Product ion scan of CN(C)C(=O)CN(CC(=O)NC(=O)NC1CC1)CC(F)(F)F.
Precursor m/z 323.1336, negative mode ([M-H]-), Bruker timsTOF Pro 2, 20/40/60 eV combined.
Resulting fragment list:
65.0146 (28), 86.0614 (22), 111.0211 (61), 113.0164 (999), 135.0200 (45), 180.0782 (185), 200.0841 (539), 220.0906 (143), 240.0973 (21), 303.1272 (40), 323.1343 (29)
